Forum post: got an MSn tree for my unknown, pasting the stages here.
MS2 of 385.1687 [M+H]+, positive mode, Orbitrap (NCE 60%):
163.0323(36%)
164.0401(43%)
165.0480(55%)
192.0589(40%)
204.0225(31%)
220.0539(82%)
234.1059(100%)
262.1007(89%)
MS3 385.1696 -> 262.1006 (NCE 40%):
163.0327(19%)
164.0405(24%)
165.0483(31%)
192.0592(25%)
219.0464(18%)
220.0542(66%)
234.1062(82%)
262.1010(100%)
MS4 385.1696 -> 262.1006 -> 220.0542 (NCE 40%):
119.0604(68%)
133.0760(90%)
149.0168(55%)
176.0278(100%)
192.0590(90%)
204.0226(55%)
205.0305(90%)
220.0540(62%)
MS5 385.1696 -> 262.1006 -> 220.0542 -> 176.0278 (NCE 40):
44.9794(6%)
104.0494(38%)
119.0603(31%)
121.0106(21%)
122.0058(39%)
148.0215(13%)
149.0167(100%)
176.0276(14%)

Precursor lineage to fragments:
C20H25N4O2S+ -(C7H9NO)-> C13H16N3OS+ -(C3H6)-> C10H10N3OS+ -(C2H4O)-> C8H6N3S+
- What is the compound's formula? C20H24N4O2S
- Enter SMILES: COc1ccccc1NC(=O)CSc1nnc2c(n1)C1(C)CCC2C1(C)C
